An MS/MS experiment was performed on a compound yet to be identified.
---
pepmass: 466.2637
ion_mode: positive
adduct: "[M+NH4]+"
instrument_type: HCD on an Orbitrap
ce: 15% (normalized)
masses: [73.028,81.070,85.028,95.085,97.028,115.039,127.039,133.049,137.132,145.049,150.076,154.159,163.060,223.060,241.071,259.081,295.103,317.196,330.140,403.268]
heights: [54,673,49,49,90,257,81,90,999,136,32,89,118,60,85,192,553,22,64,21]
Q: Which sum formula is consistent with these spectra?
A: C21H36O10
Q: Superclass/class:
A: Fatty Acyls / Fatty acyl glycosides
Q: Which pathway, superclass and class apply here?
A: Terpenoids / Monoterpenoids / Acyclic monoterpenoids
Q: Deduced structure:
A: C=CC(C)(CCC=C(C)C)OC1OC(COC2OCC(O)C(O)C2O)C(O)C(O)C1O
Q: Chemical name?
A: (R)-Linalyl beta-vicianoside
